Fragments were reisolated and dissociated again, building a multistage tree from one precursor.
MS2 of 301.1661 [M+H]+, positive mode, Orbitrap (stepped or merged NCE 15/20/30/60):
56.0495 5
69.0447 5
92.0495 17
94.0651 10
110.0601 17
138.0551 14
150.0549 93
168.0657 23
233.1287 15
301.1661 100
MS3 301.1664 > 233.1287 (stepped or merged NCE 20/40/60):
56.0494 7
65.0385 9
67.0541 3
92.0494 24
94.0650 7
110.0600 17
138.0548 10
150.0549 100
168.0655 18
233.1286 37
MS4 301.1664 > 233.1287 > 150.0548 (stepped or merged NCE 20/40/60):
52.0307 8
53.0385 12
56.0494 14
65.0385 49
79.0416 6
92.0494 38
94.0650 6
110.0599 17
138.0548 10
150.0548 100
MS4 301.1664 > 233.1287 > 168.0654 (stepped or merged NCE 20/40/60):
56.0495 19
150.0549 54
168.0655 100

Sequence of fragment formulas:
C16H21N4O2+ -(C3H4N2)-> C13H17N2O2+ -(C5H9N)-> C8H8NO2+
Molecular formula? C16H20N4O2. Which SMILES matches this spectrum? COc1nc(C)ccc1C(=O)N1CCC(n2ccnc2)CC1.
